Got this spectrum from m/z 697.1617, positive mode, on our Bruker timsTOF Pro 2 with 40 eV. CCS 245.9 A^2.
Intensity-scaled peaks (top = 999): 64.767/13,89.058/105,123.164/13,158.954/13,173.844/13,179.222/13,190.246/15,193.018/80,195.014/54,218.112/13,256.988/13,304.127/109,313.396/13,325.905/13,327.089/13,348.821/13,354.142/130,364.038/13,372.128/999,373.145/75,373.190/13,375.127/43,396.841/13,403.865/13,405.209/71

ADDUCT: [2M+H]+
FORMULA: C16H16N2O5S
SMILES: COc1cc(NC(=O)c2cnc(C3CCCO3)s2)ccc1C(=O)O
